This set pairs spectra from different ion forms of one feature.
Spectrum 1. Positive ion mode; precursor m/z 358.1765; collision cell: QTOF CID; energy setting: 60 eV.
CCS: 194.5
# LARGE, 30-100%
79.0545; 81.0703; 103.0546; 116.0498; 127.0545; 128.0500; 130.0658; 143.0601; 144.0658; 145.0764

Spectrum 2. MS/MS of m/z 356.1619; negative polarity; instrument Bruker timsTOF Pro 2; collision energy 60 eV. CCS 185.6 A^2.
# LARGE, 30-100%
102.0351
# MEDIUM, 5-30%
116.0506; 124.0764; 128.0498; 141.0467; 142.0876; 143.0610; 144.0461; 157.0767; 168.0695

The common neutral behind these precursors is 357.1692 from 358.1765 as [M+H]+; 357.1692 from 356.1619 as [M-H]-.
Q: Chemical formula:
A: C19H23N3O4
Q: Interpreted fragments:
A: from the [M-H]- precursor, 157.0767 C10H9N2-, 144.0461 C9H6NO-, 141.0467 C9H5N2-, 124.0764 C7H10NO-, 102.0351 C7H4N-
Q: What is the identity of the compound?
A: 4-{[2-(3-cyanophenyl)morpholine-4-carbonyl]amino}cyclohexane-1-carboxylic acid
Q: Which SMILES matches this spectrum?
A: N#Cc1cccc(C2CN(C(=O)NC3CCC(C(=O)O)CC3)CCO2)c1
